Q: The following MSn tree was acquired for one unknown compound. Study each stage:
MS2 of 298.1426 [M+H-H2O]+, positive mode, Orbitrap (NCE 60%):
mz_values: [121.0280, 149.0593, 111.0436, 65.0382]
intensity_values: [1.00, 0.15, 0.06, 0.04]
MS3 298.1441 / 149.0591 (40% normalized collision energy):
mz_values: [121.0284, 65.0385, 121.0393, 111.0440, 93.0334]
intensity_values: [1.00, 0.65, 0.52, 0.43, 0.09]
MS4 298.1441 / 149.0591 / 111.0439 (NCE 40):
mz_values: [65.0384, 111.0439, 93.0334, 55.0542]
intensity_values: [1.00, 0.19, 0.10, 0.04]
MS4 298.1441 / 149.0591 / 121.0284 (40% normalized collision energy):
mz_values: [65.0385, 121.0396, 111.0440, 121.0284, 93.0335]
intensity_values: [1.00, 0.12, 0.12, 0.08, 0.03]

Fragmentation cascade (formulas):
C18H20NO3+, minus C9H11NO gives C9H9O2+, minus C3H2 gives C6H7O2+
C18H20NO3+, minus C9H11NO gives C9H9O2+, minus C2H4 gives C7H5O2+
1. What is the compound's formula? C18H21NO4
2. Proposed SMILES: CCOc1ccc(C(=O)NCC(O)(c2ccco2)C2CC2)cc1
